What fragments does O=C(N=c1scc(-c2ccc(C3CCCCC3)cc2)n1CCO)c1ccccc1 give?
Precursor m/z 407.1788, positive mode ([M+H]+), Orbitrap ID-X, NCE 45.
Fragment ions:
above 30% of base peak:
105.033 / 149.059 / 286.126
below 5%:
95.049 / 169.133 / 176.053 / 204.047 / 217.104 / 285.142 / 407.180
